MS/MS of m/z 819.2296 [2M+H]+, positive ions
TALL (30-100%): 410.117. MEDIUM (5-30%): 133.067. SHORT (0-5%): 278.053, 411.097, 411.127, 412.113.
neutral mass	409.1096
formula	C21H19N3O4S
rdbe	14
name	N-(3,4-dihydro-2H-1-benzopyran-4-yl)-4-[(pyridin-4-yl)sulfamoyl]benzamide
smiles	O=C(NC1CCOc2ccccc21)c1ccc(S(=O)(=O)Nc2ccncc2)cc1
instrument	Bruker timsTOF Pro 2
collision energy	40 eV
ccs	282.6
